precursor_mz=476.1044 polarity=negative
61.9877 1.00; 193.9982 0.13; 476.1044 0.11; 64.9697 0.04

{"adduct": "[M+Cl]-", "formula": "C20H22F3N3O3S", "precursor_ion": "C20H22ClF3N3O3S-", "smiles": "O=C(NCCS(=O)(=O)N1CCN(c2ccccc2)CC1)c1ccccc1C(F)(F)F", "instrument": "Orbitrap ID-X", "collision_energy": "merged NCE 15/20/60"}
